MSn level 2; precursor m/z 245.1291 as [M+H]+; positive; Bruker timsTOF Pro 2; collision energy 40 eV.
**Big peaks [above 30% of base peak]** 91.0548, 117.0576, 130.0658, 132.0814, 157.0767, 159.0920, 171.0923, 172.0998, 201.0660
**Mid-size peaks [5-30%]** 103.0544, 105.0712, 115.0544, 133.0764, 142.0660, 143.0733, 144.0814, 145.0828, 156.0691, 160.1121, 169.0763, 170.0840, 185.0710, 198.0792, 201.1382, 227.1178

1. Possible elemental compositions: C7H16N8S (-0.2 ppm), C14H16N2O2 (+2.6 ppm), C13H21ClO2 (-4.9 ppm); 12 CHNOPSFCl formulas within 10 ppm
2. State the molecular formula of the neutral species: C14H16N2O2
3. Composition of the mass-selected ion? C14H17N2O2+
4. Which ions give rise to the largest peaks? 159.0920 C10H11N2+; 157.0767 C10H9N2+; 91.0548 C7H7+
5. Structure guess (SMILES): CCCc1c(C(=O)O)cnn1-c1ccccc1C
